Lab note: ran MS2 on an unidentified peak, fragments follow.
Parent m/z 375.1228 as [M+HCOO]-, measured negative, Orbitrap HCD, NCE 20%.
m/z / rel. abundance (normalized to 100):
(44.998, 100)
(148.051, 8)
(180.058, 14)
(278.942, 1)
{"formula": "C17H19ClN4O", "smiles": "C1CC(C(=O)N2CC(C)(C)c3c(Cl)cccc32)Cn2cnnc21"}
